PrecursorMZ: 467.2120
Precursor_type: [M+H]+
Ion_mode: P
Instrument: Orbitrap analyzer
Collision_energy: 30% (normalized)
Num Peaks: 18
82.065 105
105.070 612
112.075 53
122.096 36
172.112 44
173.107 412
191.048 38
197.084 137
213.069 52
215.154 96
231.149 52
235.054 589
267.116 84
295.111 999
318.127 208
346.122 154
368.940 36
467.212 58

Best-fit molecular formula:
C25H30N4O3S
Identify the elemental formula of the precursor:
C25H31N4O3S+
Interpreted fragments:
318.127 C16H20N3O2S+, 295.111 C14H19N2O3S+, 235.054 C11H11N2O2S+, 173.107 C11H13N2+, 105.070 C8H9+
Which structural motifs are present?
amide; sulfonamide; benzene ring; piperidine; pyrazole
Canonical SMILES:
Cc1nn(-c2ccccc2)c(C)c1S(=O)(=O)N1CCC(C(=O)NCCc2ccccc2)CC1
